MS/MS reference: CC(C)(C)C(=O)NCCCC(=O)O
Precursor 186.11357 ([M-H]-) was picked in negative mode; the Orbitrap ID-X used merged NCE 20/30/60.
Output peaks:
41.99813[11.2] (CNO-);100.07643[32.1] (C5H10NO-);140.10784[3.0] (C8H14NO-);142.12349[67.8] (C8H16NO-);168.10287[3.7] (C9H14NO2-);186.11332[100.0] (C9H16NO3-)
